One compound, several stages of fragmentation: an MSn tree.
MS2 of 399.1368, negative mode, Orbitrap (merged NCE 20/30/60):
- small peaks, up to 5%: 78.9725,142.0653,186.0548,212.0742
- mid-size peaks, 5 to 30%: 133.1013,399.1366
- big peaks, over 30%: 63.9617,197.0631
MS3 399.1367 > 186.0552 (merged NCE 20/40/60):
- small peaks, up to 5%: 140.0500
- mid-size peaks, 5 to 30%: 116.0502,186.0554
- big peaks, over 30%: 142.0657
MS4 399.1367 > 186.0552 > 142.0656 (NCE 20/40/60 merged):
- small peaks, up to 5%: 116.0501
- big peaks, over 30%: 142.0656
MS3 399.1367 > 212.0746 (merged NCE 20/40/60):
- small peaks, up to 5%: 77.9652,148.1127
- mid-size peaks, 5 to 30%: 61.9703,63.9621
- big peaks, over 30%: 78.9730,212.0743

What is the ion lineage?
C21H23N2O4S- -(C10H15NO2S)-> C11H8NO2- -(CO2)-> C10H8N-
C21H23N2O4S- -(C11H9NO2)-> C10H14NO2S-
ADDUCT: [M-H]-
FORMULA: C21H24N2O4S
CLASS: Benzenesulfonamides
SMILES: Cc1cc(C)c(C)c(S(=O)(=O)NC(Cc2c[nH]c3ccccc23)C(=O)O)c1C
